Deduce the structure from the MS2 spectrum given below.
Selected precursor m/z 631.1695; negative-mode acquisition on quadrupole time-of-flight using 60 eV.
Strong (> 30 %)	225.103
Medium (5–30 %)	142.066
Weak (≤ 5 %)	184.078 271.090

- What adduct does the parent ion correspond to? [2M-H]-
- Monoisotopic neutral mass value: 316.0882
- What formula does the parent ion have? C32H31N4O6S2-
- What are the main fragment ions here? 225.103 C14H13N2O-; 142.066 C10H8N-
- Calculated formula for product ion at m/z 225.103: C14H13N2O-
- Anyone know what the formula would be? C16H16N2O3S
- RDB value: 10
- Substructures: carboxylic acid, amide, thioether, benzene ring, pyridine
- Molecular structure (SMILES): Cc1cc(C(=O)NC2(C(=O)O)CCSC2)c2ccccc2n1
